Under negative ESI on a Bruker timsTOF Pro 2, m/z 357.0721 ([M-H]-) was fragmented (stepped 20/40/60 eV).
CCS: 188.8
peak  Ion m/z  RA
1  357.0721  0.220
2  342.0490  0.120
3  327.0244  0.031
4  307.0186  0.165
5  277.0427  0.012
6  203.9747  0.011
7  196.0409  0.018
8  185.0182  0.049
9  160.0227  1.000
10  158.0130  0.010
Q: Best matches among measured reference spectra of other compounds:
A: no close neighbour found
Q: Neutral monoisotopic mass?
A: 358.0787
Q: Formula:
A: C18H15FN2O3S
Q: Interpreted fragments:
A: 342.0490 C17H11FN2O3S-, 327.0244 C16H8FN2O3S-, 307.0186 C16H7N2O3S-, 185.0182 C10H5N2S-, 160.0227 C9H6NS-
Q: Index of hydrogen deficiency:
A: 12
Q: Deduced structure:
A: COc1cc(F)c(NC(=O)c2cnc(-c3ccccc3)s2)cc1OC
